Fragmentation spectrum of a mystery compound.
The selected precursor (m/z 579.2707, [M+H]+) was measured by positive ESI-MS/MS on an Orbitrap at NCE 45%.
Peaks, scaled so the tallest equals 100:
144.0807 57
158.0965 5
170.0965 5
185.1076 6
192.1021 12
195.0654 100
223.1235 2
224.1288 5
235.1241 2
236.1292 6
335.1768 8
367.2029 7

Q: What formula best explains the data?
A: C32H38N2O8
Q: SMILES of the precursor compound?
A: c1ccc2c3c([nH]c2c1)C1CC2C(CC(OC(=O)c4cc(OC)c(OC)c(OC)c4)C(OC)C2C(=O)OC)CN1CC3
Q: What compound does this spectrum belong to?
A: Deserpidine
